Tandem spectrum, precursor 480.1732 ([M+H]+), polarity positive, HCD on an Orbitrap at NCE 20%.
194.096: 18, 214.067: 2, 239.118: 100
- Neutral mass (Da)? 479.1657
- Formula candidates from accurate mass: C26H23F2N3O4 (+0.5 ppm), C19H23F2N9O2S (-0.9 ppm), C13H31ClFN9O3S2 (-1.0 ppm), C19H20F3N9O3 (+3.8 ppm); 144 CHNOPSFCl formulas within 5 ppm
- What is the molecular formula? C26H23F2N3O4
- So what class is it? Amino acids, peptides, and analogues
- What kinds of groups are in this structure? amide, lactam, alcohol, benzene ring, aryl fluoride
- Which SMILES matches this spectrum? CC(NC(=O)C(O)c1cc(F)cc(F)c1)C(=O)NC1C(=O)N(C)c2ccccc2-c2ccccc21
